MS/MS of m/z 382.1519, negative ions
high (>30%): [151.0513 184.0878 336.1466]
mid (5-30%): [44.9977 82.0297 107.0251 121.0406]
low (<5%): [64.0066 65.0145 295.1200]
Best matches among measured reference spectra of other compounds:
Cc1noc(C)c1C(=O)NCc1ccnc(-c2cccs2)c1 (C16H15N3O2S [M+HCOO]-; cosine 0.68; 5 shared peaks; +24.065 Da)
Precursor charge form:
[M+HCOO]-
Proposed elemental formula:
C18H19N5O2
Give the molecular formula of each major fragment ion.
336.1466 C18H18N5O2-; 184.0878 C11H10N3-; 151.0513 C7H7N2O2-
Structure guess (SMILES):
Cc1oncc1C(=O)NCCn1nc(-c2ccccn2)cc1C1CC1
Instrument:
Orbitrap ID-X, MSn scans merged into one pseudo-MS2
CE:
merged NCE 15/20/40/60
